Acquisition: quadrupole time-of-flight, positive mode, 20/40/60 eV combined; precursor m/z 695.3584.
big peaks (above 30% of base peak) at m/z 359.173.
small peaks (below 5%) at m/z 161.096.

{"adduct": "[2M+Na]+", "formula": "C21H24N2O2", "smiles": "C(=O)(CN1CCc2ccccc21)NC(c1ccc(OC)cc1)C1CC1"}
